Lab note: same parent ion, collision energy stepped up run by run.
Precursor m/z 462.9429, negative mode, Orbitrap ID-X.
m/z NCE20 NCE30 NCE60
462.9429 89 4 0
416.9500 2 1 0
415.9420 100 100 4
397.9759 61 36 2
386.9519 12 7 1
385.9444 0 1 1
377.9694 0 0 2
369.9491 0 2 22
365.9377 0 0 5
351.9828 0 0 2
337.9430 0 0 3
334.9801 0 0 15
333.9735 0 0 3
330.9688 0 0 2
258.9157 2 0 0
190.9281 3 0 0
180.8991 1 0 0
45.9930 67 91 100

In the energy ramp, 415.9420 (C13H2Cl2F6N3O2-) starts as the base peak and 45.9930 (NO2-) ends as it.
PRECURSOR_TYPE: [M-H]-. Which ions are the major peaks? 415.9420 C13H2Cl2F6N3O2-, 397.9759 C13H3ClF6N3O3-, 386.9519 C13H3Cl2F6N2O-, 45.9930 NO2-. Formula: C13H4Cl2F6N4O4. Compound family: Benzene and substituted derivatives / Trifluoromethylbenzenes. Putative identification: Fluazinam. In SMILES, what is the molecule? O=[N+]([O-])c1cc(C(F)(F)F)c(Cl)c([N+](=O)[O-])c1Nc1ncc(C(F)(F)F)cc1Cl.
